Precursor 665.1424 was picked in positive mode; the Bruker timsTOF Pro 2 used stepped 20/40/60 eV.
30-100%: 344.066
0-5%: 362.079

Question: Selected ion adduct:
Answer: [2M+Na]+
Question: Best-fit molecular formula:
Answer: C16H16ClNO4
